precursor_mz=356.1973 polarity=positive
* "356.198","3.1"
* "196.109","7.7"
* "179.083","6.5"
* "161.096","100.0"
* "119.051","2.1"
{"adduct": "[M+H]+", "formula": "C20H25N3O3", "smiles": "CC1(C)CC(NC(=O)c2c[nH]nc2C2CCOCC2)c2ccccc2O1", "name": "N-(2,2-dimethyl-3,4-dihydro-2H-1-benzopyran-4-yl)-3-(oxan-4-yl)-1H-pyrazole-4-carboxamide", "instrument": "Bruker timsTOF Pro 2", "collision_energy": "20 eV", "ccs": "190.3"}
